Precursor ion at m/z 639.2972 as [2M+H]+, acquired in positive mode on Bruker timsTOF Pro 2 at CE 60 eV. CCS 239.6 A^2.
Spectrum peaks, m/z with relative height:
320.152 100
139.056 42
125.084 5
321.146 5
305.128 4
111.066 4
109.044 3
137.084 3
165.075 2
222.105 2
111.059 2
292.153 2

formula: C15H18FN5O2
smiles: c1(F)ccc(OC)c(CNC(=O)C2Cn3c(C)nnc3CN2)c1
